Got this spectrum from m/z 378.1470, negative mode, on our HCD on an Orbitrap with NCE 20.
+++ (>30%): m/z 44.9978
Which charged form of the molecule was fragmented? [M+HCOO]-
Possible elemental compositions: C17H20FN3O3 (-0.2 ppm), C15H22F3N3S (+0.4 ppm), C8H22F2N7O3P (-0.6 ppm); 22 CHNOPSFCl formulas within 5 ppm
What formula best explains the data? C17H20FN3O3
Name: Pefloxacin
Connectivity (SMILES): CCn1cc(C(=O)O)c(=O)c2cc(F)c(N3CCN(C)CC3)cc21
